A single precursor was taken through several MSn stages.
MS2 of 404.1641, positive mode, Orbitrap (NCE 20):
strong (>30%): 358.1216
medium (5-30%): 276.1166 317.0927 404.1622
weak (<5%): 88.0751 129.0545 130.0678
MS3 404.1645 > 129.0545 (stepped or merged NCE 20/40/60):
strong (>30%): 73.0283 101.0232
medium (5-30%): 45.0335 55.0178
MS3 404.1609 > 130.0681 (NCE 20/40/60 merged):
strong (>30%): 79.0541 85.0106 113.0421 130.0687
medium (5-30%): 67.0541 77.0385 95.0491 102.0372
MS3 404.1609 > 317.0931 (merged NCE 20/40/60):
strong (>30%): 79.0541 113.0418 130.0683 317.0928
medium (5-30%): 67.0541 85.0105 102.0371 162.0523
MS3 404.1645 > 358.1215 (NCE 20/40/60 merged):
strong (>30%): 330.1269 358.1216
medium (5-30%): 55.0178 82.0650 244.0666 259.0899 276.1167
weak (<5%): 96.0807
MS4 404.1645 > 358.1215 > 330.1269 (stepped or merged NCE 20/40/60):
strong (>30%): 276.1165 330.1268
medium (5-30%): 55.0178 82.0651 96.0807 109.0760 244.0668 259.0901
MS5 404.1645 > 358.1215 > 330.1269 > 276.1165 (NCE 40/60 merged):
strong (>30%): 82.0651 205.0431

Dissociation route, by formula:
C20H26N3O4S+ -(C14H17N3OS)-> C6H9O3+
C20H26N3O4S+ -(C2H6O)-> C18H20N3O3S+ -(CO)-> C17H20N3O2S+ -(C3H2O)-> C14H18N3OS+
How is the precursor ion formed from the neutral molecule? [M+H]+
MolecularFormula: C20H25N3O4S
Translate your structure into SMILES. O(C)c1ccccc1-c1nnc(C2CCN(C(=O)CCC(=O)OCC)CC2)s1
